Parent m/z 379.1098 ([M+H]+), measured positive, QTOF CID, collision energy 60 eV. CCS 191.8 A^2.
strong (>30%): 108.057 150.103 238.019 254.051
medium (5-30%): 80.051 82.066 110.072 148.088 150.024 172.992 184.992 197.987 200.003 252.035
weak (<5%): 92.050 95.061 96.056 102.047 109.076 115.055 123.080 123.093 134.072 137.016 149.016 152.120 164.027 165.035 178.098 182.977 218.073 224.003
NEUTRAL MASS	378.1014
PRECURSOR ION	C18H21Cl2N4O+
FRAGMENTS	254.051 C13H14Cl2N+, 238.019 C12H10Cl2N+, 172.992 C8H7Cl2+, 150.103 C8H12N3+, 108.057 C5H6N3+
FORMULA	C18H20Cl2N4O
RDBE	10
GROUPS	lactam; tertiary amine; benzene ring; pyrazole; aryl chloride
SMILES	Cn1cc(N2CCCC(N3CCc4cc(Cl)cc(Cl)c4C3)C2=O)cn1
